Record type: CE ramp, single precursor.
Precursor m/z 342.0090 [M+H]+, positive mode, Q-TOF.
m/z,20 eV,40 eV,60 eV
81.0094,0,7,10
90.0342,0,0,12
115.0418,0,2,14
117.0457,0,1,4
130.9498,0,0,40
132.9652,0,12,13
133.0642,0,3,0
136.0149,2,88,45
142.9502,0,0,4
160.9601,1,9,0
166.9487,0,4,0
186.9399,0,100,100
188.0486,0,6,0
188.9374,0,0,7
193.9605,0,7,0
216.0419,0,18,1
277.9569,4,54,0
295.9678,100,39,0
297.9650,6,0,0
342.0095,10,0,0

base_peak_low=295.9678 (C10H7BrN3O3+); base_peak_high=186.9399 (C6H4BrO2+)
Major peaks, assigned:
295.9678 C10H7BrN3O3+; 277.9569 C10H5BrN3O2+; 216.0419 C10H6N3O3+; 186.9399 C6H4BrO2+; 136.0149 C5H2N3O2+; 132.9652 C4H6Br+; 130.9498 C4H4Br+
What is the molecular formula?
C12H12BrN3O4
Resolved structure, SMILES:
CCOC(=O)c1cc(NC(=O)c2oc(Br)cc2C)[nH]n1
